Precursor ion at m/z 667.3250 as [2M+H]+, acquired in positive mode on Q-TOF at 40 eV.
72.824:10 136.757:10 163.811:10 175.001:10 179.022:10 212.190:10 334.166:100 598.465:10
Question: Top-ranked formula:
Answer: C16H20FN5O2
